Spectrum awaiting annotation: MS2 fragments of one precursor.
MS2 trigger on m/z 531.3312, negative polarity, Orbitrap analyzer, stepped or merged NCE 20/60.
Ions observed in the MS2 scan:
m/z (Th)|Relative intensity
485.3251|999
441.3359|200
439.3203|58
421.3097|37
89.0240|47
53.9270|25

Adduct [M+HCOO]- -> M = 531.3312 - 44.9982 = 486.3330 Da
At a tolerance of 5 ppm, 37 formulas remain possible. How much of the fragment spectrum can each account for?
C23H43FN6O4 0.0 ppm, 98%
C31H47FOS -0.3 ppm, 98%
C24H47N4O4P -1.0 ppm, 98%
C25H47ClN4O3 -1.4 ppm, 98%
C30H46O5 -3.1 ppm, 98%
Tied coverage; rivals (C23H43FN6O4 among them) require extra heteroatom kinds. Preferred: C30H46O5, -3.1 ppm, RDBE 8.
Subformula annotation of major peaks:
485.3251 C30H45O5-, loss of formic acid from the adduct (CH2O2)
441.3359 C29H45O3-, loss of C2H2O4
439.3203 C29H43O3-, loss of C2H4O4
421.3097 C29H41O2-, loss of C2H6O5
Natural-product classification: Terpenoids > Triterpenoids > Lupane triterpenoids
Where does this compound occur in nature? Heteropanax fragrans
Identified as C=C(C)C1CCC2(C(=O)O)CCC3(C(=O)O)C(CCC4C5(C)CCC(O)C(C)(C)C5CCC43C)C12 (molecular formula C30H46O5).
